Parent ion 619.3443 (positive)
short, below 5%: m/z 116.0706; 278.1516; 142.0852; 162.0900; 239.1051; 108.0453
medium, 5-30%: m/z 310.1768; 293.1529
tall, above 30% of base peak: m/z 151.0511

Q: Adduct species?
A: [2M+H]+
Q: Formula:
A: C15H23N3O4
Q: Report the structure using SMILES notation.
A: COCC1CN(C(=O)c2cc(C(N)=O)cn2C)CC(C)(C)O1
Q: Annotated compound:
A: 5-[6-(methoxymethyl)-2,2-dimethylmorpholine-4-carbonyl]-1-methyl-1H-pyrrole-3-carboxamide
Q: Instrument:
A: Bruker timsTOF Pro 2
Q: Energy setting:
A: 60 eV
Q: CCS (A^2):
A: 250.2
